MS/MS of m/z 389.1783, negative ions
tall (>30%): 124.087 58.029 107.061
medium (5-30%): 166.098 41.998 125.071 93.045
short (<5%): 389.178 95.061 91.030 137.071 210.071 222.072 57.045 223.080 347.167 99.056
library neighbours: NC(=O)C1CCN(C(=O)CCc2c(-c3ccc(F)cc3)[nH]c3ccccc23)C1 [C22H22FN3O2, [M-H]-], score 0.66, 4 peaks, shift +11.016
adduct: [M-H]-
candidate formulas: C23H23FN4O (0.0 ppm), C23H31FS2 (+1.2 ppm), C15H33ClFN2O4P (+1.3 ppm), C16H20F2N10 (+3.9 ppm); 47 CHNOPSFCl formulas within 5 ppm
formula: C23H23FN4O
smiles: Cn1cc(CCNC(=O)CCc2c(-c3ccccc3)[nH]c3ccc(F)cc23)cn1
instrument: Orbitrap ID-X
collision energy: 45% (normalized)
